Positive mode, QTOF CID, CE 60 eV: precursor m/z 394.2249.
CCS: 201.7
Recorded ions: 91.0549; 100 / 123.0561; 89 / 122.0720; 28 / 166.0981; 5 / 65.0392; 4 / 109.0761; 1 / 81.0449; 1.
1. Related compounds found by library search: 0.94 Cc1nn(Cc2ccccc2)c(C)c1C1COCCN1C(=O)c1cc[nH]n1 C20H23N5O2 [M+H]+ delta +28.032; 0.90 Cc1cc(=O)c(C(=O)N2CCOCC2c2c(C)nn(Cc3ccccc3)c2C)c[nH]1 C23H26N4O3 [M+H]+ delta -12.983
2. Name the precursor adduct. [M+H]+
3. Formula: C22H27N5O2
4. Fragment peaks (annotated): 123.0561 C6H7N2O+; 122.0720 C6H8N3+; 91.0549 C7H7+
5. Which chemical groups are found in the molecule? amide, benzene ring, morpholine, pyrazole
6. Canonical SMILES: Cc1nn(Cc2ccccc2)c(C)c1C1COCCN1C(=O)c1cc(C)n(C)n1
